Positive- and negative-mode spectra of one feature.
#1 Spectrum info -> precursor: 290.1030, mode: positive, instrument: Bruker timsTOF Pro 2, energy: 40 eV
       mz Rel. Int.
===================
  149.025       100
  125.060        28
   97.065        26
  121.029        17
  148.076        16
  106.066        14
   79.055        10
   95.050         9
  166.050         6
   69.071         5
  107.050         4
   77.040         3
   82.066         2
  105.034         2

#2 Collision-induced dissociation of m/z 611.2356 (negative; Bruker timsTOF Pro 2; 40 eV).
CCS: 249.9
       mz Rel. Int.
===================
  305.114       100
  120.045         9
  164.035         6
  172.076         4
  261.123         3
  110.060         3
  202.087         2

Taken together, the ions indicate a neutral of 306.1223 from 290.1030 as [M+H-NH3]+, 306.1214 from 611.2356 as [2M-H]-.
Question: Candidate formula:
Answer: C15H18N2O5
Question: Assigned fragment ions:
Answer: from the [M+H-NH3]+ precursor, 149.025 C8H5O3+; 148.076 C9H10NO+; 125.060 C7H9O2+; 121.029 C7H5O2+; 97.065 C6H9O+
Question: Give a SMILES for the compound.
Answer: C(=O)(NC1(CC(N)=O)CCOCC1)c1ccc(C(=O)O)cc1
